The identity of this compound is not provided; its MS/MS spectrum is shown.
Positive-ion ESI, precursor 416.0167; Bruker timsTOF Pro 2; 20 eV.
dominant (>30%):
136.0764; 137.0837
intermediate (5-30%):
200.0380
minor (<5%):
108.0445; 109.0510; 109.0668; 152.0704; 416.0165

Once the [M+H]+ adduct is accounted for, M = 416.0167 - 1.0073 = 415.0094 Da.
The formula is C16H18BrNO5S (+1.2 ppm, RDBE 8).
Fragment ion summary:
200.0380 C8H10NO3S+, loss of C8H9BrO2
137.0837 C8H11NO+, loss of C8H8BrO4S
136.0764 C8H10NO+, loss of C8H9BrO4S
Possible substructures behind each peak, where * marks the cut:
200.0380 *S(=O)(=O)Nc1ccccc1OCC
137.0837 *Nc1ccccc1OCC
136.0764 *Nc1ccccc1OCC
Final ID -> CCOc1ccccc1NS(=O)(=O)c1cc(OC)c(Br)cc1OC | C16H18BrNO5S
